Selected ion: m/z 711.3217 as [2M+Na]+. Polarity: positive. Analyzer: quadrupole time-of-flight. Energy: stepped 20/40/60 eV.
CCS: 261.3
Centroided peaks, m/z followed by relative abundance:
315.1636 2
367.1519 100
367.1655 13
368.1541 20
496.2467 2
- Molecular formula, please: C18H21FN4O2
- IHD? 10
